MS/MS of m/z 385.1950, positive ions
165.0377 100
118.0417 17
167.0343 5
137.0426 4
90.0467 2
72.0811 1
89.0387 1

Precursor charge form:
[M+H]+
Candidate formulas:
C22H28N2O2S (+1.5 ppm), C17H29ClN6S (+3.7 ppm), C13H25N10O2P (-5.8 ppm), C24H26F2O2 (-6.2 ppm), C18H24N8S (+8.5 ppm); 81 CHNOPSFCl formulas within 10 ppm
Formula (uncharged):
C22H28N2O2S
Proposed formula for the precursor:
C22H29N2O2S+
Major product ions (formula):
165.0377 C9H9OS+; 137.0426 C8H9S+; 118.0417 C8H6O+
Proposed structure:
COc1ccc(C(CNC(=O)c2ccc(CSC)cc2)N2CCCC2)cc1
Instrument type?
Bruker timsTOF Pro 2
CE:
40 eV
Collision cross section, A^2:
203.0
